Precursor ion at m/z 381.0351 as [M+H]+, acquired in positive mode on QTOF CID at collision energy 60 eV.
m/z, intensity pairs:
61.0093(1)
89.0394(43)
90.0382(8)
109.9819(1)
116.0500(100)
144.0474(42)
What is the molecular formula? C18H13BrN4O. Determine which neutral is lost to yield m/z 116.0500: C10H8BrN3O. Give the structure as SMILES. c1(Br)ccccc1-n1cc(NC(=O)c2cccc(CC#N)c2)cn1.
